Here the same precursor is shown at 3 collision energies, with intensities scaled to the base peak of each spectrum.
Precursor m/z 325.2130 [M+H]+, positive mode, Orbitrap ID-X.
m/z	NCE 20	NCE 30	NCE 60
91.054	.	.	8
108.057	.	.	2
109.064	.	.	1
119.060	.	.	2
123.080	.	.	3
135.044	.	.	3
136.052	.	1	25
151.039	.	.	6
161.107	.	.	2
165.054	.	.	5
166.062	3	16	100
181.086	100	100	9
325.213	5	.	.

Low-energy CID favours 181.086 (C10H13O3+), whereas high-energy CID favours 166.062 (C9H10O3+).
Fragments	181.086 C10H13O3+, 166.062 C9H10O3+, 136.052 C8H8O2+
Formula	C17H28N2O4
Smiles	C(CCNCc1ccc(OC)c(OC)c1OC)N1CCOCC1
